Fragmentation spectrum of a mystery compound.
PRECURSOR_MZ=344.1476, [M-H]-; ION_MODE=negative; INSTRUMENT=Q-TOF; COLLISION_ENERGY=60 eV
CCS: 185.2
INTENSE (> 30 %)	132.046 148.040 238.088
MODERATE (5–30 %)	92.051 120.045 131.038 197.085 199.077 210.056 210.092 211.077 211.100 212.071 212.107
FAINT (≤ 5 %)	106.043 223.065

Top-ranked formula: C17H22F3NO3. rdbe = 6. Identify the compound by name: rac-(1R,2R)-N-[4-(2-hydroxyethoxy)-3-methylphenyl]-2-(trifluoromethyl)cyclohexane-1-carboxamide. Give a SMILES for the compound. c1(C)cc(NC(=O)C2CCCCC2C(F)(F)F)ccc1OCCO.
